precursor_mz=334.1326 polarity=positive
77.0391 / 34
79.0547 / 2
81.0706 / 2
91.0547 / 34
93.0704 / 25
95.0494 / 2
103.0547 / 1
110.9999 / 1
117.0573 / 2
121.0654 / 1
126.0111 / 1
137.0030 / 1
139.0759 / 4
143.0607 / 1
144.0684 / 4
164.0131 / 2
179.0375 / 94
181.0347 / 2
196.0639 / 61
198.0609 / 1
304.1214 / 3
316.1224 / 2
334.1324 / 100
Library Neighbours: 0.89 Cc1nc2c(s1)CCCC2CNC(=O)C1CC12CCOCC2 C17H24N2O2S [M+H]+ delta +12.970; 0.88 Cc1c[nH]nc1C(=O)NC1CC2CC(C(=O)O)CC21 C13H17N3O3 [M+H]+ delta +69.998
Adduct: [M+H]+
Formula: C17H20ClN3O2
Fragments: 196.0639 C9H11ClN3+, 179.0375 C9H8ClN2+, 144.0684 C9H8N2+, 139.0759 C8H11O2+, 93.0704 C7H9+, 91.0547 C7H7+, 77.0391 C6H5+
Diagnostic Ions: 77.0391 = phenyl
Name: N-[(5-chloro-1-methyl-1H-1,3-benzodiazol-2-yl)methyl]-6-oxaspiro[2.5]octane-1-carboxamide
Smiles: O=C(NCc1nc2cc(Cl)ccc2n1C)C1CC12CCOCC2
Instrument: Bruker timsTOF Pro 2
Collision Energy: 20/40/60 eV combined
